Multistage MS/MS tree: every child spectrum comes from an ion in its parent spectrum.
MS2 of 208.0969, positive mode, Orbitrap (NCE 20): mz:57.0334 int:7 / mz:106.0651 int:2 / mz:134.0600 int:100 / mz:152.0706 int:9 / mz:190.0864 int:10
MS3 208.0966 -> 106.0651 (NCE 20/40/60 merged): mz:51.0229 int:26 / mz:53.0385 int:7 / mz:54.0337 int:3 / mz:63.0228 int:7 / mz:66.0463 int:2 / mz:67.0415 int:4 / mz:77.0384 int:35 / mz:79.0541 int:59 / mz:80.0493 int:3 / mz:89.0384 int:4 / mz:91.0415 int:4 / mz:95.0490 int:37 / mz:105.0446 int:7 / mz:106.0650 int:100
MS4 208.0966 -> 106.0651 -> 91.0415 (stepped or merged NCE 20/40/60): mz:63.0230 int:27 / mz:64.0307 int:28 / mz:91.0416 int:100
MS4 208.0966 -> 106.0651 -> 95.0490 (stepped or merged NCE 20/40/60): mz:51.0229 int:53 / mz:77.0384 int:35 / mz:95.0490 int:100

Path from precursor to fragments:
C11H14NO3+ -(C4H6O3)-> C7H8N+ -(CH3)-> C6H5N+
{"adduct": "[M+H]+", "formula": "C11H13NO3", "smiles": "CCC(=O)Nc1ccc(C)cc1C(=O)O"}
